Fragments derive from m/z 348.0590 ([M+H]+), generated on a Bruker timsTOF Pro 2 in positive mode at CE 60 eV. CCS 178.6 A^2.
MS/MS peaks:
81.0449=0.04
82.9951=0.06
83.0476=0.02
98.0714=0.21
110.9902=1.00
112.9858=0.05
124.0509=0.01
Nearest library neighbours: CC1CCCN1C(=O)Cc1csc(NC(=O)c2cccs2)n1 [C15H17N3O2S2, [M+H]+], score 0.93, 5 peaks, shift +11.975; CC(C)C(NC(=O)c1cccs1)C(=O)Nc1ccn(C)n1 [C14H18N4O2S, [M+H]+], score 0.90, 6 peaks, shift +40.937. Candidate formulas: C13H12ClF6NO (+1.6 ppm), C14H13N5O2S2 (+1.9 ppm), C9H14ClN9S2 (+4.4 ppm); 111 CHNOPSFCl formulas within 10 ppm. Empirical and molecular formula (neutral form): C14H13N5O2S2. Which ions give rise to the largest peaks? 110.9902 C5H3OS+, 98.0714 C4H8N3+, 82.9951 C4H3S+, 81.0449 C4H5N2+. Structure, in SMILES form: Cn1ccc(NC(=O)Cc2csc(NC(=O)c3cccs3)n2)n1.
